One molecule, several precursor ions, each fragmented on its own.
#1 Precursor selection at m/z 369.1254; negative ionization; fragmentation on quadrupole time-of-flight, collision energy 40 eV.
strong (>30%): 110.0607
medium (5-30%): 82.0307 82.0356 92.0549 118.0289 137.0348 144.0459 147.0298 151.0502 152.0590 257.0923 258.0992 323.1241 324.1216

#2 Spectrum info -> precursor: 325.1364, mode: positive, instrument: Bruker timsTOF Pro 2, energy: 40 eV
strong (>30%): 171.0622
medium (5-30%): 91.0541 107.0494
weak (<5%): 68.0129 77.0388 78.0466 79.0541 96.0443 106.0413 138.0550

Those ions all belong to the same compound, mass 324.1272 from 369.1254 as [M+HCOO]-; 324.1291 from 325.1364 as [M+H]+.
Anyone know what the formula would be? C16H18F2N2O3. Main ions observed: from the [M+HCOO]- precursor, 257.0923 C14H13N2O3-; 152.0590 C7H8N2O2-; 144.0459 C9H6NO-; 137.0348 C6H5N2O2-; 110.0607 C6H8NO-. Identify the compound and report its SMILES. CCc1noc(C)c1C(=O)NCc1cccc(OCC(F)F)c1.
